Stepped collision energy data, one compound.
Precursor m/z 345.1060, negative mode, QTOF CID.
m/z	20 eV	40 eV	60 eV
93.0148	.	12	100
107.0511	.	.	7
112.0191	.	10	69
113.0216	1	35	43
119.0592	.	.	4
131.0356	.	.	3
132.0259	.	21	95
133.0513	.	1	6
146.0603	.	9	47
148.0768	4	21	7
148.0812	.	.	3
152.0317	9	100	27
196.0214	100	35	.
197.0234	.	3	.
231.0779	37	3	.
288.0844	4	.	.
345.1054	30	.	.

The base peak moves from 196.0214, C9H4F2NO2-, at the lowest energy to 93.0148, C6H2F-, at the highest.
Selected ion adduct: [M-H]-. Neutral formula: C18H16F2N2O3. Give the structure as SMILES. CN(C(=O)CNC(=O)c1cc(F)cc(F)c1)c1ccc2c(c1)CCO2. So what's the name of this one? 2-[(3,5-difluorophenyl)formamido]-N-(2,3-dihydro-1-benzofuran-5-yl)-N-methylacetamide.
